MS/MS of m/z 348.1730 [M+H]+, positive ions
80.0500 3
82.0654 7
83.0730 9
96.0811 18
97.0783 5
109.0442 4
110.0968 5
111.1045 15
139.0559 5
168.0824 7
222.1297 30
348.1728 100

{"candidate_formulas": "C11H28ClFN5O2P (+1.2 ppm), C15H29ClF3NS (-1.2 ppm), C18H22FN3O3 (+3.5 ppm), C17H30ClNO2S (-8.2 ppm); 51 CHNOPSFCl formulas within 10 ppm", "formula": "C18H22FN3O3", "precursor_ion": "C18H23FN3O3+", "fragments": "222.1297 C13H17FNO+; 111.1045 C7H13N+; 96.0811 C6H10N+", "diagnostic_ions": "109.0442 = fluorobenzyl", "smiles": "Cc1cc(C(=O)NC2CCN(CCOc3ccc(F)cc3)CC2)no1", "instrument": "Bruker timsTOF Pro 2", "collision_energy": "stepped 20/40/60 eV", "ccs": "184.3"}
